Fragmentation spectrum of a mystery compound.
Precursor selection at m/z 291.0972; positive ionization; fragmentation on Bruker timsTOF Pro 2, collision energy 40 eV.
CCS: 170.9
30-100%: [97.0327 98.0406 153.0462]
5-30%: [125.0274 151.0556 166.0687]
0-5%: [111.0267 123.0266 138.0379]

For [M+H]+ the neutral molecule weighs 291.0972 - 1.0073 = 290.0899.
Mass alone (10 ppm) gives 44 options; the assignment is C15H15FN2OS, error +3.5 ppm, RDBE 9.
Formulas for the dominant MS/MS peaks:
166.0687 C9H12NS+, loss of C6H4FNO
153.0462 C7H6FN2O+, loss of C8H10S
125.0274 C6H4FNO+, loss of C9H12NS
123.0266 C7H7S+, loss of C8H9FN2O
98.0406 C5H5FN+, loss of C10H11NOS
97.0327 C5H4FN+, loss of C10H12NOS
Structural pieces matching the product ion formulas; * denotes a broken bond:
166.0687 *N1CCc2sccc2C1CC
153.0462 *CN(*)C(=O)c1ccncc1F
125.0274 *C(=O)c1ccncc1F
123.0266 *c1sccc1C(*)CC
The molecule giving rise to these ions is C1Cc2sccc2C(CC)N1C(=O)c1ccncc1F (C15H15FN2OS).
